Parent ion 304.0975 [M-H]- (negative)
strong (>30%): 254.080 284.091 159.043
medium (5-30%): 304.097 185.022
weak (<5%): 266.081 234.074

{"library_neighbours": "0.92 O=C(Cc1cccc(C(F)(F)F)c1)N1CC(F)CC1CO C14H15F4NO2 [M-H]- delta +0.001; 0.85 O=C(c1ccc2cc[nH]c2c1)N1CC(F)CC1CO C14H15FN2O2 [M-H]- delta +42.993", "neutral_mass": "305.1039", "formula": "C14H15F4NO2", "groups": "amide, alcohol, benzene ring, pyrrolidine, trifluoromethyl", "smiles": "O=C(Cc1ccc(C(F)(F)F)cc1)N1CC(F)CC1CO", "instrument": "Bruker timsTOF Pro 2", "collision_energy": "20 eV", "ccs": "165.9"}
